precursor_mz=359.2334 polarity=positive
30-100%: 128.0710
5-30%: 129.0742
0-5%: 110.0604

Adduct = [M+H]+
Candidate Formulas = C21H30N2O3 (+1.3 ppm), C15H32F2N2O5 (-5.0 ppm), C21H33ClF2 (+6.2 ppm), C19H29F3N2O (+8.2 ppm); 29 CHNOPSFCl formulas within 10 ppm
Formula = C21H30N2O3
Groups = carboxylic acid, amide, tertiary amine, benzene ring, piperidine, pyrrolidine
Smiles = Cc1ccc(CCC2CCN(C(=O)CN3CCC(C(=O)O)C3)CC2)cc1
Instrument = Bruker timsTOF Pro 2
Collision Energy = 40 eV
Ccs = 201.2
